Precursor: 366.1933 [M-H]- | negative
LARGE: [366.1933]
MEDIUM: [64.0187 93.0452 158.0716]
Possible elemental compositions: C20H33NOS2 (+0.6 ppm), C20H25N5O2 (-0.7 ppm), C12H27ClFN9O (-1.5 ppm); 17 CHNOPSFCl formulas within 5 ppm
Candidate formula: C20H25N5O2
For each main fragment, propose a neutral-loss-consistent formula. 158.0716 C9H8N3-; 93.0452 C5H5N2-; 64.0187 C4H2N-
Report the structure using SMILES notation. Cc1c(C(=O)NC2CCN(C(=O)C3CC3)CC2C)cnn1-c1ccncc1
Which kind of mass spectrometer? Orbitrap ID-X
Which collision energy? NCE 20%
